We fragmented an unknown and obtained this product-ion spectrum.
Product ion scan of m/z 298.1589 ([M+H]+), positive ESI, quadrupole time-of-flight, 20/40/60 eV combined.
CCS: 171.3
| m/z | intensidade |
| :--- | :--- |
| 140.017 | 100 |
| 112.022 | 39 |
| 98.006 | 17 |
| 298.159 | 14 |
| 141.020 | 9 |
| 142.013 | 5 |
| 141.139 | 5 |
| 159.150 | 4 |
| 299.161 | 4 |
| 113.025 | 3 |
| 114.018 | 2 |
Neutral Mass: 297.1511
Fragments: 140.017 C6H6NOS+, 112.022 C5H6NS+, 98.006 C4H4NS+
Formula: C14H23N3O2S
Groups: amide, alcohol, tertiary amine, piperazine, thiazole
Smiles: CCC(O)CN1CCN(C(=O)CCc2nccs2)CC1
